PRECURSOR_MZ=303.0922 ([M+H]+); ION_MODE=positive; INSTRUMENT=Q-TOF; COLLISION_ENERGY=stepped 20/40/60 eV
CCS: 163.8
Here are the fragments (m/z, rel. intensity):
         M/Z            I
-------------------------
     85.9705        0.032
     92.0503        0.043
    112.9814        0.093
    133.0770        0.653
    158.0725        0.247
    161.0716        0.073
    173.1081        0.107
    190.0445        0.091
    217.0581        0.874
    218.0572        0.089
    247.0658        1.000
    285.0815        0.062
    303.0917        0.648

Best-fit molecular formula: C14H14N4O2S
Notes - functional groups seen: amide; lactam; benzene ring
Structure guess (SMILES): CC1CN(C(=O)c2cnsn2)c2ccccc2N(C)C1=O
